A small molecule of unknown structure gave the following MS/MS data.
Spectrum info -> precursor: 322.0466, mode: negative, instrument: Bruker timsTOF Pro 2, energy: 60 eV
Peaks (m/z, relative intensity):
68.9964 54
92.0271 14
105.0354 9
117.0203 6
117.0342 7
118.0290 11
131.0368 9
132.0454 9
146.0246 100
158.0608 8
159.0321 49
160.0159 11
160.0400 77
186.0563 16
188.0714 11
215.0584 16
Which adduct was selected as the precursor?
[M-H]-
Theoretical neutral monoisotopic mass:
323.0536
The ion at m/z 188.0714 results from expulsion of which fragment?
C2H2ClF3O
Provide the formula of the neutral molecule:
C13H13ClF3NO3
functional_groups:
amide, phenol, alcohol, benzene ring, piperidine, trifluoromethyl, aryl chloride
Common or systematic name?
1-(2-chloro-5-hydroxybenzoyl)-3-(trifluoromethyl)piperidin-3-ol
Compound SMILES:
O=C(c1cc(O)ccc1Cl)N1CCCC(O)(C(F)(F)F)C1
